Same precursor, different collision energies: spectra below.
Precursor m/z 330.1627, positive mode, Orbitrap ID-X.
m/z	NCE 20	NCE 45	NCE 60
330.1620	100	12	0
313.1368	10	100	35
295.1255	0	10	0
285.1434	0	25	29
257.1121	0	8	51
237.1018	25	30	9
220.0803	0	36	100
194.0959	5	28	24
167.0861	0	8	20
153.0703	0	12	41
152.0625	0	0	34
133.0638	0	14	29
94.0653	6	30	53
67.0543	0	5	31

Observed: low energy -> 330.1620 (C18H24N3OS+) base peak; high energy -> 220.0803 (C12H14NOS+) base peak.
{"adduct": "[M+H]+", "formula": "C18H23N3OS", "smiles": "CCCc1sc(N2CCCC(C(N)=O)C2)nc1-c1ccccc1"}
